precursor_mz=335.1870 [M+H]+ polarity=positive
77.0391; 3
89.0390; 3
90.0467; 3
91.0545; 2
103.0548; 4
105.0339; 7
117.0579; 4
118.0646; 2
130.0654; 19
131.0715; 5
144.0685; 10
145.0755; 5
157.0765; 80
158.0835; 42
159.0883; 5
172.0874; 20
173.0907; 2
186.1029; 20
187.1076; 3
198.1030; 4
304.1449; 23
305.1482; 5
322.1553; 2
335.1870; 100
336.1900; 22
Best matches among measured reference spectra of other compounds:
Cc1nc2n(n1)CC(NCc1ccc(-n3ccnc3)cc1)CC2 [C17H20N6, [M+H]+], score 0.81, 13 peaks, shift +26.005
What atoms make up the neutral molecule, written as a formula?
C20H22N4O
Diagnostic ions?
105.0339 = benzoyl
Inferred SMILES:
CNC(=O)c1ccc(CN(C)Cc2ccc(-n3ccnc3)cc2)cc1
Instrument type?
Bruker timsTOF Pro 2
CE:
20/40/60 eV combined
Collision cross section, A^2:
177.0
